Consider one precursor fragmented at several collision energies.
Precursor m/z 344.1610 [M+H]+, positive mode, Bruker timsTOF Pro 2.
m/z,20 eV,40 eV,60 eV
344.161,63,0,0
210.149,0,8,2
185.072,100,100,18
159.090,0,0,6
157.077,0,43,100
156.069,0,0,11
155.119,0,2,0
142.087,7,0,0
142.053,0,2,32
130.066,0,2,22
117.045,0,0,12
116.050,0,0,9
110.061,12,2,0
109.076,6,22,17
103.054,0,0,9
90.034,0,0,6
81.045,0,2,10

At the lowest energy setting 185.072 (C11H9N2O+) is the base peak; at the highest, 157.077 (C10H9N2+) is.
From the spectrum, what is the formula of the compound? C18H21N3O4. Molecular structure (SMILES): COCC1(C(=O)O)CCN(C(=O)c2ccc3nc(C)c(C)nc3c2)C1.
